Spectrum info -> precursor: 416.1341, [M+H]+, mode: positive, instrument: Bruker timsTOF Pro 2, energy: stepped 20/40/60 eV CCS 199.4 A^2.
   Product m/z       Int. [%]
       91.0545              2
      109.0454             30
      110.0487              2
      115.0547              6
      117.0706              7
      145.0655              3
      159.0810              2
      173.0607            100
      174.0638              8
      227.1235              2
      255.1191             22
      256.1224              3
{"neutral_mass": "415.1254", "formula": "C22H22FNO4S", "fragments": "115.0547 C9H7+; 109.0454 C7H6F+", "diagnostic_ions": "109.0454 = fluorobenzyl; 91.0545 = benzyl/tropylium", "smiles": "Cc1ccc2oc(C(=O)N(Cc3cccc(F)c3)C3CCS(=O)(=O)C3)c(C)c2c1"}
